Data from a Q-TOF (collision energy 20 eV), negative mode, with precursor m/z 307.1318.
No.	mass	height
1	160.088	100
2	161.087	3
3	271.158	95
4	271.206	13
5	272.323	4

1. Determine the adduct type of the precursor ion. [M+Cl]-
2. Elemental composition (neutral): C15H20N4O
3. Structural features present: urea, benzene ring, imidazole
4. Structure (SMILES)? CN(Cc1nc2ccccc2[nH]1)C(=O)NC1CCCC1
